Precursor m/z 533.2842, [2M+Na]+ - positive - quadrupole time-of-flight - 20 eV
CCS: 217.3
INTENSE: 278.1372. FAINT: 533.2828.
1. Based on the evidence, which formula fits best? C13H21NO4
